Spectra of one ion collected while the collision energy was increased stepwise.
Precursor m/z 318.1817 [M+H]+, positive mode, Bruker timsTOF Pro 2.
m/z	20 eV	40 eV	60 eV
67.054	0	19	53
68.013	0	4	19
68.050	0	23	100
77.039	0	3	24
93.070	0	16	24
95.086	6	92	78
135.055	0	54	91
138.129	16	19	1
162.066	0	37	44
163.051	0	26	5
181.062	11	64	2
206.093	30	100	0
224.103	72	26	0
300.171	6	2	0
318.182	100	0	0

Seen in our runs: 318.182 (C17H24N3O3+) tops the low-energy scan, 68.050 (C4H6N+) tops the high-energy scan.
Q: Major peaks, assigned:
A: 224.103 C10H14N3O3+, 206.093 C10H12N3O2+, 163.051 C8H7N2O2+, 162.066 C8H8N3O+, 138.129 C9H16N+, 135.055 C7H7N2O+, 95.086 C7H11+, 93.070 C7H9+
Q: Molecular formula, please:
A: C17H23N3O3
Q: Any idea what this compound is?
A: 2-cyclopropyl-6-{1-oxa-4-azaspiro[5.5]undecane-4-carbonyl}-3,4-dihydropyrimidin-4-one
Q: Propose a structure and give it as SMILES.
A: O=C(c1cc(=O)[nH]c(C2CC2)n1)N1CCOC2(CCCCC2)C1
